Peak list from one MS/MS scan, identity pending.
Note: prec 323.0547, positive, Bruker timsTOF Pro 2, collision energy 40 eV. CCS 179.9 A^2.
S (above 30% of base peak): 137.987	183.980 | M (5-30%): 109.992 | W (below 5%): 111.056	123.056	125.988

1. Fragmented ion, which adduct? [M+H]+
2. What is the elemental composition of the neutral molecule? C13H11ClN4O4
3. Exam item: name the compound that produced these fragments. 3-chloro-N-[(5-cyclopropyl-1,3,4-oxadiazol-2-yl)methyl]-5-nitrobenzamide
4. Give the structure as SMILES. O=C(NCc1nnc(C2CC2)o1)c1cc(Cl)cc([N+](=O)[O-])c1
